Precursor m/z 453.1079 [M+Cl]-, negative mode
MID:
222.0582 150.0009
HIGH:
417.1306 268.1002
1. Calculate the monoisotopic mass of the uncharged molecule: 418.1385
2. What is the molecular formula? C21H26N2O3S2
3. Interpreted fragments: 417.1306 C21H25N2O3S2-, 268.1002 C13H18NO3S-
4. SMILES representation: CCOC(=O)c1c(NC(=S)NCc2ccccc2)sc2c1CC(C)(CC)OC2
5. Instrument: Orbitrap ID-X
6. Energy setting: NCE 20
